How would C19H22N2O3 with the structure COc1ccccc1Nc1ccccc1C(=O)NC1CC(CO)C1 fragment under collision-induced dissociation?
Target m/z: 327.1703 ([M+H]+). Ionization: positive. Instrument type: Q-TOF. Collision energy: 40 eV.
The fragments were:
{183.069, 8%} C12H9NO+
{211.064, 100%} C13H9NO2+
{226.087, 27%} C14H12NO2+
CCS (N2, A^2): 181.3
